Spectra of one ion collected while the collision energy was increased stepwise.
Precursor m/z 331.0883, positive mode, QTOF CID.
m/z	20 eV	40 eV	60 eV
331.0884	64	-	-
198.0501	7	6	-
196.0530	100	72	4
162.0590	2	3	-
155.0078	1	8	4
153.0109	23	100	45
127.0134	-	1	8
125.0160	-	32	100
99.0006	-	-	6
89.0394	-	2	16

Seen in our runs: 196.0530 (C10H11ClNO+) tops the low-energy scan, 125.0160 (C7H6Cl+) tops the high-energy scan.
adduct: [M+H]+
fragments: 196.0530 C10H11ClNO+; 153.0109 C8H6ClO+; 125.0160 C7H6Cl+; 89.0394 C7H5+
formula: C14H19ClN2O3S
smiles: Cc1c(Cl)cccc1C(=O)NCCN1CCS(=O)(=O)CC1
name: 3-chloro-N-[2-(1,1-dioxo-1lambda6-thiomorpholin-4-yl)ethyl]-2-methylbenzamide
